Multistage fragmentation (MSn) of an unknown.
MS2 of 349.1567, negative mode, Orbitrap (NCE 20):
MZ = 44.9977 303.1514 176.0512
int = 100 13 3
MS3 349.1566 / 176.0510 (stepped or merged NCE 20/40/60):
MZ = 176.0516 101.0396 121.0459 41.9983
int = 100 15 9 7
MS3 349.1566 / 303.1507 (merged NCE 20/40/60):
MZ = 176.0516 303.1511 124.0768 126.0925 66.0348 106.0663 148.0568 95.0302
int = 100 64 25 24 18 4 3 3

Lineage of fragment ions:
C18H22FN2O4-, minus CH2O2 gives C17H20FN2O2-
- Which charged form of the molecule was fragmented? [M+HCOO]-
- What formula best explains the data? C17H21FN2O2
- Predicted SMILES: O=C(NC1CC1c1cccc(F)c1)N1C2CCC1C(CO)C2
- Which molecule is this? N-[2-(3-fluorophenyl)cyclopropyl]-2-(hydroxymethyl)-7-azabicyclo[2.2.1]heptane-7-carboxamide
